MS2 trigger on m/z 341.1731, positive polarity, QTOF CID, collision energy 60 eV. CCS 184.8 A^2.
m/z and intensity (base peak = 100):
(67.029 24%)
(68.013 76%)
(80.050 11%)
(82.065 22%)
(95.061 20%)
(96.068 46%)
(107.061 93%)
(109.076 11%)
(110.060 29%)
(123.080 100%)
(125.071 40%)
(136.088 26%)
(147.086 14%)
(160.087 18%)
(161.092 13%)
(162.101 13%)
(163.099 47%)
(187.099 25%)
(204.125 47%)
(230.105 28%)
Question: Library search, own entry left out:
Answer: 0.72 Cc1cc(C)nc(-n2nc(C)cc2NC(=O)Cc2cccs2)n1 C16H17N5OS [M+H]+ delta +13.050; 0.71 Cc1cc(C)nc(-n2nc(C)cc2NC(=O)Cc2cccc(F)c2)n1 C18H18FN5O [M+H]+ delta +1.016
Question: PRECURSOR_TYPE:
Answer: [M+H]+
Question: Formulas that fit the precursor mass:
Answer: C11H26Cl2N8 (+0.2 ppm), C17H20N6O2 (+3.1 ppm), C22H22F2O (+5.7 ppm); 47 CHNOPSFCl formulas within 10 ppm
Question: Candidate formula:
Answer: C17H20N6O2
Question: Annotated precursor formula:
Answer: C17H21N6O2+
Question: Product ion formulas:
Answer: 204.125 C10H14N5+; 107.061 C6H7N2+; 68.013 C3H2NO+
Question: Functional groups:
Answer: amide; pyrazole; pyrimidine
Question: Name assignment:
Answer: N-[1-(4,6-dimethylpyrimidin-2-yl)-3-methyl-1H-pyrazol-5-yl]-3-(propan-2-yl)-1,2-oxazole-5-carboxamide
Question: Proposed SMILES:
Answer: Cc1cc(C)nc(-n2nc(C)cc2NC(=O)c2cc(C(C)C)no2)n1
